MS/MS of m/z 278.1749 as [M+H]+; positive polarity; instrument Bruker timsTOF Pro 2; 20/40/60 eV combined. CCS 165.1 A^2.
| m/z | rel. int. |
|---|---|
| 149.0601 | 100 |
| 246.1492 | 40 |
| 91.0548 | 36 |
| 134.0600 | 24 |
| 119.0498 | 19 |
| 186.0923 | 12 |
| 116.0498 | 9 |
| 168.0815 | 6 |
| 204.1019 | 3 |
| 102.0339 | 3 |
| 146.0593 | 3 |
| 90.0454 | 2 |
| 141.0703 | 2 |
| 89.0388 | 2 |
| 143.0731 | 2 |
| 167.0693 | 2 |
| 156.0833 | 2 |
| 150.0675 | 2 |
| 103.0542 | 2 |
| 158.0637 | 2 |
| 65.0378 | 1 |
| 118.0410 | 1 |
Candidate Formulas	C16H23NO3 (-0.6 ppm), C9H20FN7O2 (+5.0 ppm), C14H22F3NO (+8.2 ppm), C14H20FN5 (-9.6 ppm); 10 CHNOPSFCl formulas within 10 ppm
Formula	C16H23NO3
Precursor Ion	C16H24NO3+
Fragments	246.1492 C15H20NO2+, 186.0923 C12H12NO+, 168.0815 C12H10N+, 149.0601 C9H9O2+, 134.0600 C8H8NO+, 119.0498 C8H7O+, 116.0498 C8H6N+, 91.0548 C7H7+
Neutral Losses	CH4O (methanol) to 246.1492
Diagnostic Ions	91.0548 = benzyl/tropylium
Rdbe	6
Smiles	COCc1ccccc1C(=O)NC1CC(OC(C)C)C1
Name	2-(methoxymethyl)-N-[(1s,3s)-3-(propan-2-yloxy)cyclobutyl]benzamide
